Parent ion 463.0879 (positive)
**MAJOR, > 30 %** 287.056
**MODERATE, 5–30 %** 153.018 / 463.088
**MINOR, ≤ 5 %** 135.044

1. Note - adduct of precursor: [M+H]+
2. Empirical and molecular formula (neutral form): C21H18O12
3. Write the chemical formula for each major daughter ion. 287.056 C15H11O6+; 153.018 C7H5O4+
4. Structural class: Phenylpropanoids and polyketides > Flavonoids > Flavonoid glycosides
5. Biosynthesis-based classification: Shikimates and Phenylpropanoids > Flavonoids > Flavones
6. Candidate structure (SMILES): O=C(O)C1OC(Oc2cc(O)c3c(=O)cc(-c4ccc(O)c(O)c4)oc3c2)C(O)C(O)C1O
7. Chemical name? Luteolin-7-glucuronide
8. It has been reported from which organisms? Cynara cardunculus, Sonchus arvensis, Tanacetum parthenium, among others
9. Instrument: Orbitrap ID-X
10. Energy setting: stepped or merged NCE 20/30/60
